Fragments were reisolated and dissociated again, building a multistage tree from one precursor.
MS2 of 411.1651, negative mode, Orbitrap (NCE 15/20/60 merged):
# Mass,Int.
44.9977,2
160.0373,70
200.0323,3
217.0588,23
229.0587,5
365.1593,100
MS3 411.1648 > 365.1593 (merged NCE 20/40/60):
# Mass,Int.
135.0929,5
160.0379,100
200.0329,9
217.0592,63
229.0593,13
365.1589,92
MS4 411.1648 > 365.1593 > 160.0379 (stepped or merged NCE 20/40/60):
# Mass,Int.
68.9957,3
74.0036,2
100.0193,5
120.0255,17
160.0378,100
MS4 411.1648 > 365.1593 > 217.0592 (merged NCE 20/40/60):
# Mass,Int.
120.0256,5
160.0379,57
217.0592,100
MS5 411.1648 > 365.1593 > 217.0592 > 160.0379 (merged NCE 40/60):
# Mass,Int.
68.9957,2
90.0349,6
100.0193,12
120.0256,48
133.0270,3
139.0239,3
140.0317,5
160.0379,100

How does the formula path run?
C19H22F3N4O3- -(CH2O2)-> C18H20F3N4O- -(C11H15N3O)-> C7H5F3N-
C19H22F3N4O3- -(CH2O2)-> C18H20F3N4O- -(C9H12N2)-> C9H8F3N2O- -(C2H3NO)-> C7H5F3N-
Name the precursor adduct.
[M+HCOO]-
Suggest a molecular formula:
C18H21F3N4O
Proposed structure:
C1(c2ccnn2C)CCCN(CC(=O)Nc2cccc(C(F)(F)F)c2)C1
